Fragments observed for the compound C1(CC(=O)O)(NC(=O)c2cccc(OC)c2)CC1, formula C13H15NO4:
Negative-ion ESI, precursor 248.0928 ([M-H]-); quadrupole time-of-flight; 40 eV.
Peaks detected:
>30%: 188.072, 160.040, 159.032, 149.061, 107.050, 92.027
5-30%: 174.057, 173.048, 150.056, 134.038, 119.050, 106.042
<5%: 163.074, 147.044, 147.033, 121.065
Ion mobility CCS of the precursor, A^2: 159.2
